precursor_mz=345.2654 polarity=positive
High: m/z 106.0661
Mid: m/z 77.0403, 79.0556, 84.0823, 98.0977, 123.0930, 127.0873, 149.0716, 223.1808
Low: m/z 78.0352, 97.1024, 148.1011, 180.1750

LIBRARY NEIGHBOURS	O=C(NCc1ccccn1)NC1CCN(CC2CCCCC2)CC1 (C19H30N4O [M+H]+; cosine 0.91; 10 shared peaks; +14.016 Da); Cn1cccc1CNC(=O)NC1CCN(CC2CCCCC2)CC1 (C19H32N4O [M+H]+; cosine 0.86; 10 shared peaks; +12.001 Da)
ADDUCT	[M+H]+
NEUTRAL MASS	344.2576
FORMULA	C20H32N4O
FRAGMENTS	223.1808 C13H23N2O+; 149.0716 C8H9N2O+; 106.0661 C7H8N+; 84.0823 C5H10N+; 79.0556 C6H7+
DIAGNOSTIC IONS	84.0823 = tetrahydropyridinium (piperidine type)
SMILES	C1CCCC(CN2CCC(NC(=O)NCc3ncccc3C)CC2)C1
INSTRUMENT	Bruker timsTOF Pro 2
COLLISION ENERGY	60 eV
CCS	190.0
